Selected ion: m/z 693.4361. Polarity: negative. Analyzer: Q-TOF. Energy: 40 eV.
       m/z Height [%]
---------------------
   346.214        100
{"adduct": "[2M-H]-", "formula": "C19H29N3O3", "fragments": "346.214 C19H28N3O3-", "smiles": "Cn1nc(C2CCCC2)cc1C(=O)NCC1CCC(CC(=O)O)CC1"}
